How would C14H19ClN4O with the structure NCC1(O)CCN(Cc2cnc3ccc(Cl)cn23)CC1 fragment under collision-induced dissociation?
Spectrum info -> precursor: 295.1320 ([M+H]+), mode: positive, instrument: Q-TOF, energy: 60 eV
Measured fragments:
82.0649	25	C5H8N+
92.0509	17	C6H6N+
93.0586	13	C6H7N+
96.0811	55	C6H10N+
108.0808	65	C7H10N+
111.9947	88
118.0532	12	C7H6N2+
153.0214	47	C7H6ClN2+
165.0214	100	C8H6ClN2+
CCS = 168.9
